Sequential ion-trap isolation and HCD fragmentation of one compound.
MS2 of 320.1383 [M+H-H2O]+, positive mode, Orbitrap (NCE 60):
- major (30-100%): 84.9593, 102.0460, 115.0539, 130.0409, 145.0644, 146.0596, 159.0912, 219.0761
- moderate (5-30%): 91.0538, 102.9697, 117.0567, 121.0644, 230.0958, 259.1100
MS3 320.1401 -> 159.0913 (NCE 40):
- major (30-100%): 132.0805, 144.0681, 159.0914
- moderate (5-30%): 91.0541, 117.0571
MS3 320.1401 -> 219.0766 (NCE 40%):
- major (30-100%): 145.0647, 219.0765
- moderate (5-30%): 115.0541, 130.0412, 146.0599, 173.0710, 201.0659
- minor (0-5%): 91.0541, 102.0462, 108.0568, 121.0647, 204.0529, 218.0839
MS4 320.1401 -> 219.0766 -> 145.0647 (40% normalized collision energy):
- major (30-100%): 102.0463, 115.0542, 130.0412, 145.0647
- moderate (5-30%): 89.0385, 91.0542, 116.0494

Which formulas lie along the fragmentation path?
C19H18N3O2+ -(C9H7NO2)-> C10H11N2+
1. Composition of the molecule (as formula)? C19H19N3O3
2. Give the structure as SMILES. N(C(=O)c1cc(-c2cccc(OC)c2)n[nH]1)c1cc(CO)ccc1C
